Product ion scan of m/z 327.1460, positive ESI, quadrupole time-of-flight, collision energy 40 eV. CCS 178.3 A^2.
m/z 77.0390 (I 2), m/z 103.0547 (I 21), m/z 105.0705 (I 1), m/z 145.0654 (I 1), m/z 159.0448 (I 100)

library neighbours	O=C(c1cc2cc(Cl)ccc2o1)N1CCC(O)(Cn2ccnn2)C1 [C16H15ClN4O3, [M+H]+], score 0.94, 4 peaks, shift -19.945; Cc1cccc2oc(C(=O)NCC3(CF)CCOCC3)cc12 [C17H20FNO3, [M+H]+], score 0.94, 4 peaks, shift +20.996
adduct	[M+H]+
formula	C17H18N4O3
precursor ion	C17H19N4O3+
fragments	159.0448 C10H7O2+; 103.0547 C8H7+
diagnostic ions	77.0390 = phenyl
smiles	Cc1ccc2oc(C(=O)N3CCC(O)(Cn4ccnn4)C3)cc2c1
